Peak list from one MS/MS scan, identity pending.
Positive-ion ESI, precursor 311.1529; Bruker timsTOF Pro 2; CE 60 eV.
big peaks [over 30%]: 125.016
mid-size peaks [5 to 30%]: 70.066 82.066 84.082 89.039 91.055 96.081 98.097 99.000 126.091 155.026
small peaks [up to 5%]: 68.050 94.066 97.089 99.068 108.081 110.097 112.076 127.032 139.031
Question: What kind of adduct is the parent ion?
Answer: [M+H]+
Question: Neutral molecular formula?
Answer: C16H23ClN2O2
Question: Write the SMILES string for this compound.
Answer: CNCC1CCCN(C(=O)COc2cccc(Cl)c2C)C1
Question: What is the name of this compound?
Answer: 2-(3-chloro-2-methylphenoxy)-1-{3-[(methylamino)methyl]piperidin-1-yl}ethan-1-one
